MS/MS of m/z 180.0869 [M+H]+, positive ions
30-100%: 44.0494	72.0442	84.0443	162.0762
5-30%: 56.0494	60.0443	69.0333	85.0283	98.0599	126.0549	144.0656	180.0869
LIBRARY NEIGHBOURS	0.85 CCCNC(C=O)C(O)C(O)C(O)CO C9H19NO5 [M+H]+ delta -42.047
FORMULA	C6H13NO5
CLASS	Organooxygen compounds / Carbohydrates and carbohydrate conjugates
NP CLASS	Carbohydrates > Aminosugars and aminoglycosides
SMILES	NC(C=O)C(O)C(O)C(O)CO
INSTRUMENT	Orbitrap ID-X
COLLISION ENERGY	merged NCE 15/20/60
